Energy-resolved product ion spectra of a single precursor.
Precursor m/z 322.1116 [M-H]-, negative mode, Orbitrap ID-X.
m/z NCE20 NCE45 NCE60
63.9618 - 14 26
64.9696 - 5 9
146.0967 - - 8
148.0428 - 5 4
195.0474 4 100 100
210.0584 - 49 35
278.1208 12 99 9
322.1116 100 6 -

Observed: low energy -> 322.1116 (C16H20NO4S-) base peak; high energy -> 195.0474 (C10H11O2S-) base peak.
1. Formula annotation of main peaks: 278.1208 C15H20NO2S-; 210.0584 C10H12NO2S-; 195.0474 C10H11O2S-; 63.9618 O2S-
2. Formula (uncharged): C16H21NO4S
3. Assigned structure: O=C(O)C1CCN(S(=O)(=O)c2ccc3c(c2)CCCC3)CC1
